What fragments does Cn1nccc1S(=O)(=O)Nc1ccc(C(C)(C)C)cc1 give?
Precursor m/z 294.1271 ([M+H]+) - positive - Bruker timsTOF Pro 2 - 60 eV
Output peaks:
MZ: 77.039,79.054,81.046,83.061,91.055,93.058,94.065,103.054,105.070,106.067,108.081,115.055,116.062,117.057,118.066,120.081,130.066,132.082,134.097,185.095
Int.: 401,164,290,139,836,794,137,154,310,639,338,240,164,292,596,196,155,1000,271,111
ion: C6H5+,C6H7+,C4H5N2+,C4H7N2+,-,C6H7N+,C6H8N+,-,-,-,-,C9H7+,C9H8+,-,-,-,C9H8N+,C9H10N+,C9H12N+,-
Ion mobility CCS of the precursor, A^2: 172.2
